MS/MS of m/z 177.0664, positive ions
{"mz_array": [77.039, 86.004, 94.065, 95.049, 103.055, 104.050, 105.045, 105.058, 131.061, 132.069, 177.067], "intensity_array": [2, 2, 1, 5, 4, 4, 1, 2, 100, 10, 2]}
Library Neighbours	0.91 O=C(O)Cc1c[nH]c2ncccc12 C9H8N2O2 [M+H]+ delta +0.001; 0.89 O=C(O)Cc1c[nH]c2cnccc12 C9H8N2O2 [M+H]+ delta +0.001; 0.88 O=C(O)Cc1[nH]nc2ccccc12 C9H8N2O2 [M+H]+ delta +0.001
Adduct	[M+H]+
Candidate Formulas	C9H8N2O2 (+3.1 ppm), C6H9FN2O3 (-3.4 ppm)
Formula	C9H8N2O2
Smiles	O=C(O)Cc1ccc2cn[nH]c2c1
Name	2-(1H-indazol-6-yl)acetic acid
Instrument	Orbitrap ID-X
Collision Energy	45% (normalized)
